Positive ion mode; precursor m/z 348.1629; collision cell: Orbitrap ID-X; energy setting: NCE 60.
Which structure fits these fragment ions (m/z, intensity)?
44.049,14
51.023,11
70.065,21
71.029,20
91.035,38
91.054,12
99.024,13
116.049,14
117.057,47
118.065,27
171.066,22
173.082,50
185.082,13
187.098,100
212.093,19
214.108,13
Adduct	[M+H]+
Formula	C17H19F2N5O
Groups	amide; pyridine; piperazine; pyrazole
Smiles	C=CCC(F)(F)C(=O)N1CCN(c2cc(-c3cccnc3)[nH]n2)CC1
